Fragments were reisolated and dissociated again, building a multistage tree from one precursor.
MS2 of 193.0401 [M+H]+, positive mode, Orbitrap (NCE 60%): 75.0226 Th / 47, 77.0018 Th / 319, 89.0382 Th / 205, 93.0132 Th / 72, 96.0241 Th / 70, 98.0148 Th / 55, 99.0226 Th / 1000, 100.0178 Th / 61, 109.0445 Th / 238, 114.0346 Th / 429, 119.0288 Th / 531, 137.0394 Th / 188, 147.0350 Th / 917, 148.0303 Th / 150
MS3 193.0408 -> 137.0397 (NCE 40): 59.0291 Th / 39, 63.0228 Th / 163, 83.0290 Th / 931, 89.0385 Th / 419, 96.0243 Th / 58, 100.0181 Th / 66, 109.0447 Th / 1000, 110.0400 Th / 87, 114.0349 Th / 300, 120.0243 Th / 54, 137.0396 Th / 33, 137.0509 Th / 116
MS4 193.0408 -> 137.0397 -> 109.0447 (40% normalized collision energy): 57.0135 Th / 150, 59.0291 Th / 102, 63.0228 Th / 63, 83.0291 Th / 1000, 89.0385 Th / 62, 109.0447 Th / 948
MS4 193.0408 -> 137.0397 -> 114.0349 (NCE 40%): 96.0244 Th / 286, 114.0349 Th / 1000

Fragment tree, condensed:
C9H6FN2O2+ -(CN2O)-> C8H6FO+ -(CO)-> C7H6F+
From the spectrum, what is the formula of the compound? C9H5FN2O2. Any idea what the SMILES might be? O=C(O)c1cc2ccc(F)cc2nn1.
